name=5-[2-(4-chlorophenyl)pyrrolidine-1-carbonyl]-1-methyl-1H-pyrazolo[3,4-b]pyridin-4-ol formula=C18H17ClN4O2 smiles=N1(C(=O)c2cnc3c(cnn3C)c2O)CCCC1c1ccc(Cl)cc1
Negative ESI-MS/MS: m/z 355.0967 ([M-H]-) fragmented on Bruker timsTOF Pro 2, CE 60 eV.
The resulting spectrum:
30-100%: m/z 133.0282,146.0362 [C7H4N3O-],147.0440,148.0513 [C7H6N3O-]
5-30%: m/z 118.0412 [C6H4N3-],119.0252 [C6H3N2O-],119.0493,131.0126
Collision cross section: 186.0
